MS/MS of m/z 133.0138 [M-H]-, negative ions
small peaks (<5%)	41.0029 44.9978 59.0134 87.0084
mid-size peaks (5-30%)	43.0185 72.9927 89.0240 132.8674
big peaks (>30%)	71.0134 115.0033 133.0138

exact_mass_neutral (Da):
134.0215
Suggest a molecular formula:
C4H6O5
What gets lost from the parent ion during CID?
H2O (water) to 115.0033, C2H4O2 (acetic acid) to 72.9927
What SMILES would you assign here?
O=C(O)CC(O)C(=O)O
Substance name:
malic acid
Instrument:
Orbitrap ID-X
Collision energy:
stepped or merged NCE 20/30/60
